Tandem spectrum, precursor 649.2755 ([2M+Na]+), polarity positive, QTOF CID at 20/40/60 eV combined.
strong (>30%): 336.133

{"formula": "C17H19N3O3", "precursor_ion": "C34H38N6NaO6+"}
